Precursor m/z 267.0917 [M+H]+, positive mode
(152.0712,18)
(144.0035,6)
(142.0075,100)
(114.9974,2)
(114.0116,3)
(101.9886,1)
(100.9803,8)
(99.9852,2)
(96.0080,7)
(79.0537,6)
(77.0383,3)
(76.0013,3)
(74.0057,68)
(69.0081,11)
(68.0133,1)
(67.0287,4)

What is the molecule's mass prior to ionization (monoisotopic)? 266.0837. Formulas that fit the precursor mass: C19H10N2 (+0.1 ppm), C11H20ClO3P (+2.1 ppm), C11H14N4O2S (+2.5 ppm), C8H13ClF2N6 (-5.3 ppm); 24 CHNOPSFCl formulas within 10 ppm. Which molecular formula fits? C11H14N4O2S. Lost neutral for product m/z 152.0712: C3H5N3S. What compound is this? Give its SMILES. Cc1nsc(NC(=O)c2cc(C(C)(C)C)on2)n1. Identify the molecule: 5-tert-butyl-N-(3-methyl-1,2,4-thiadiazol-5-yl)-1,2-oxazole-3-carboxamide. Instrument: Bruker timsTOF Pro 2. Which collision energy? 60 eV. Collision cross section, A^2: 163.4.
